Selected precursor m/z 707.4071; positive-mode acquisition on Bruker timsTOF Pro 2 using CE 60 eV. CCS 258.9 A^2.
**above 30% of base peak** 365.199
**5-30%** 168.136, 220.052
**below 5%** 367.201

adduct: [2M+Na]+
neutral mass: 342.2089
formula: C16H30N4O2S
smiles: CC(C)C(O)C(C)(C)CNC(=O)NCc1nnc(C(C)(C)C)s1
